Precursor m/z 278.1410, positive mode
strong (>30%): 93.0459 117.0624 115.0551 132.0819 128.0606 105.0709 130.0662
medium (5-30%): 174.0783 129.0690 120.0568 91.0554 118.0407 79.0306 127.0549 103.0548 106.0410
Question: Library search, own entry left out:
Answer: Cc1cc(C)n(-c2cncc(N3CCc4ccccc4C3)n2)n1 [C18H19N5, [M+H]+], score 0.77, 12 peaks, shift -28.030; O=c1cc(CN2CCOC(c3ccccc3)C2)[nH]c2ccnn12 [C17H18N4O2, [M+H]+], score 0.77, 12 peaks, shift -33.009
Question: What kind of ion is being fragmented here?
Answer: [M+H]+
Question: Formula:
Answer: C16H15N5
Question: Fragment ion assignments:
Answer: 132.0819 C9H10N+; 115.0551 C9H7+; 105.0709 C8H9+
Question: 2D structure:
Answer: c1ccnn1-c1cncc(N2CCc3ccccc3C2)n1
Question: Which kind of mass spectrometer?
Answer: Bruker timsTOF Pro 2
Question: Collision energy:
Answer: 60 eV
